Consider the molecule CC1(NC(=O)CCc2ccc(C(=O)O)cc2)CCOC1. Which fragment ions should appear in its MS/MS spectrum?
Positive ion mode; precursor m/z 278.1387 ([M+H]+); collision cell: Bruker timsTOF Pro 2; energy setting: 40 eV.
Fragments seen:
- +++, 30-100%: 103.0557 [C8H7+]	105.0704 [C8H9+]	131.0506 [C9H7O+]	135.0452 [C8H7O2+]	149.0601 [C9H9O2+]	176.0716 [C10H10NO2+]
- ++, 5-30%: 79.0546 [C6H7+]	84.0814 [C5H10N+]	85.0656 [C5H9O+]	91.0558 [C7H7+]	107.0497 [C7H7O+]	158.0612 [C10H8NO+]
- +, 0-5%: 77.0390 [C6H5+]	148.0759 [C9H10NO+]	232.0966 [C13H14NO3+]	278.1379 [C15H20NO4+]
